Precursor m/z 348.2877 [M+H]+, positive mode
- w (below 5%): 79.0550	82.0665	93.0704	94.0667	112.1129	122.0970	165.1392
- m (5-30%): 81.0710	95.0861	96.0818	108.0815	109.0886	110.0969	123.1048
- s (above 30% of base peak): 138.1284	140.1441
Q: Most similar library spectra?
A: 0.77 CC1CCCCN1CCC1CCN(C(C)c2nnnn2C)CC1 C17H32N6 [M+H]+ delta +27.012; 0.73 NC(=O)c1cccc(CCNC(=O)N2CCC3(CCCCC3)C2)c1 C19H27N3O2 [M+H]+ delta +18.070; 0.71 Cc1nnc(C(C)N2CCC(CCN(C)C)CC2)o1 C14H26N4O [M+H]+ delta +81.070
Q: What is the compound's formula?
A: C18H33N7
Q: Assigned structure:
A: CC(c1nnnn1C1CC1)N1CCC(C)(CN2CCN(C)CC2)CC1
Q: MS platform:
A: Bruker timsTOF Pro 2
Q: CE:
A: 60 eV
Q: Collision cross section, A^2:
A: 181.9
